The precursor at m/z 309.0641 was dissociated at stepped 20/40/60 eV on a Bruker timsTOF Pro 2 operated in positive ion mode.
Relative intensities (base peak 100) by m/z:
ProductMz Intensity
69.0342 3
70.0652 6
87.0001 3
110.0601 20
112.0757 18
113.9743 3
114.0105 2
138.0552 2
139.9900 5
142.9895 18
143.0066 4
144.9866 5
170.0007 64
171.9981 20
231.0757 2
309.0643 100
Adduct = [M+H]+
Formula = C14H13ClN2O4
Precursor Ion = C14H14ClN2O4+
Fragments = 170.0007 C7H5ClNO2+; 142.9895 C6H4ClO2+; 139.9900 C6H3ClNO+; 112.0757 C6H10NO+; 110.0601 C6H8NO+; 70.0652 C4H8N+
Groups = amide; benzene ring; aryl chloride
Smiles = Cc1noc(C)c1CC(=O)Nc1cc2c(cc1Cl)OCO2
